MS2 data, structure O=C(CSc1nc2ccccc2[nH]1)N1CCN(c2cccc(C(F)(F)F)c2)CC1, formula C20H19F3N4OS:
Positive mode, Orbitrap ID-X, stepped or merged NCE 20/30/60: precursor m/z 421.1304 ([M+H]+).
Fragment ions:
191.0271:100 163.0324:60 231.1104:30 421.1299:27 119.0603:13 188.0681:6 149.0168:4 259.0567:3 107.0490:2
